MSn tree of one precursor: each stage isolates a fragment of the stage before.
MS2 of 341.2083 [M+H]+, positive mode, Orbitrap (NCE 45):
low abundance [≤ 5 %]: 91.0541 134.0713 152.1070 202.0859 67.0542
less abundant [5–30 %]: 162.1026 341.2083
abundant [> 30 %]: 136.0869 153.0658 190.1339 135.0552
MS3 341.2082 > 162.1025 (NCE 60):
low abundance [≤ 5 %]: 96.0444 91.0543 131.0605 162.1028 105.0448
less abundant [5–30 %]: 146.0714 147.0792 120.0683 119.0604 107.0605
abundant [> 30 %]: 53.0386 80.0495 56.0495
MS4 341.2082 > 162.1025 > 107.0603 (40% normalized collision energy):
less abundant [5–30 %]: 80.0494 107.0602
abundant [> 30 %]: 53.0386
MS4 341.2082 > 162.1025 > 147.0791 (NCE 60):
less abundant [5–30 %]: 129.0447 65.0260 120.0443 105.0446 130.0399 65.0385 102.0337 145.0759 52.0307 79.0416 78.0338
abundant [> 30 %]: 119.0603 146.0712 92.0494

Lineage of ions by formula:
C18H25N6O+ -(C9H13N3O)-> C9H12N3+ -(C3H5N)-> C6H7N2+
C18H25N6O+ -(C9H13N3O)-> C9H12N3+ -(CH3)-> C8H9N3+
formula: C18H24N6O
smiles: CCc1cc(N2CCC(NC(=O)c3cc4n(n3)CCC4)CC2)ncn1
